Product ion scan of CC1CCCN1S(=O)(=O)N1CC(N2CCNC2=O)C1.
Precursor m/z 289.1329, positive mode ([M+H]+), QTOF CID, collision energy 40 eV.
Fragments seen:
# tall [over 30%]
99.056 [C4H7N2O+],204.045 [C6H10N3O3S+]
# medium [5 to 30%]
84.082 [C5H10N+],97.077 [C5H9N2+],112.064 [C5H8N2O+],124.088 [C6H10N3+],125.072 [C6H9N2O+],148.045 [C5H10NO2S+]
CCS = 158.4
